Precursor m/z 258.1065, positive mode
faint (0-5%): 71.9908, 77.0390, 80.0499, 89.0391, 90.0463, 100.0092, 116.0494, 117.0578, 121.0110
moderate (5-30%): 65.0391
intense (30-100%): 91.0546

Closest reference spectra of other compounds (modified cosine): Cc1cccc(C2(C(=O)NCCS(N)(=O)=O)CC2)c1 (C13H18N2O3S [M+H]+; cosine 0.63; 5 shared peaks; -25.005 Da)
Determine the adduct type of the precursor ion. [M+H-H2O]+
Write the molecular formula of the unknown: C14H17N3OS
Which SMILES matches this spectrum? OC(CNc1nnc(Cc2ccccc2)s1)C1CC1
Instrument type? Bruker timsTOF Pro 2
CE: 60 eV
Collision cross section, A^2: 158.9
